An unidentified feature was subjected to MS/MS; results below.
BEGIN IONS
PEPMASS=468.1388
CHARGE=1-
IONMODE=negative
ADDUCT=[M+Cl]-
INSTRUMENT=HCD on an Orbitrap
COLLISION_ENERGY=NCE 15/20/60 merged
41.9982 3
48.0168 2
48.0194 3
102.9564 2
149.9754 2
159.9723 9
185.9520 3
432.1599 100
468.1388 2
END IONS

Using [M+Cl]-, the arithmetic 468.1388 - 34.9694 gives 433.1694 Da for M.
Mass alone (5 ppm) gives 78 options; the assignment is C23H29Cl2N3O, error +1.5 ppm, RDBE 10.
Fragment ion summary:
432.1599 C23H28Cl2N3O-, loss of hydrogen chloride (ClH)
185.9520 C7H2Cl2NO-, loss of C16H27ClN2
159.9723 C6H4Cl2N-, loss of C17H25ClN2O
41.9982 CNO-, loss of C22H29Cl3N2; cyanate
Observed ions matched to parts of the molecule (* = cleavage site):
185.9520 *C(=O)Nc1ccc(Cl)c(Cl)c1
159.9723 *Nc1ccc(Cl)c(Cl)c1
Record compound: NAcM-OPT [C23H29Cl2N3O] CCCCN1CCC(N(Cc2ccccc2)C(=O)Nc2ccc(Cl)c(Cl)c2)CC1
